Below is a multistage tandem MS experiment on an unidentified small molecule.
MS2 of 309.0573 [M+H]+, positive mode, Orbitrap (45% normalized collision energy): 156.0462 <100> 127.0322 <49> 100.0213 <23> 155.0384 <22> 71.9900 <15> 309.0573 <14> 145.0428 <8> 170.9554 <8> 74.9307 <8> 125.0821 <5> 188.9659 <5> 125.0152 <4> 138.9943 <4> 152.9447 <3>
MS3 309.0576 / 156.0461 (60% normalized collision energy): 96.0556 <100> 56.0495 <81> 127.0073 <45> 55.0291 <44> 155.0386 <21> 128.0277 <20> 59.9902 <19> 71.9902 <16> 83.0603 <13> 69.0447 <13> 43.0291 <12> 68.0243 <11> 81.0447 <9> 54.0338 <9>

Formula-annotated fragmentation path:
C13H14ClN4OS+, minus C8H6ClO gives C5H8N4S+
{"formula": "C13H13ClN4OS", "smiles": "C(=O)(CSC1=NNC2=NCCCN21)c1ccc(Cl)cc1"}
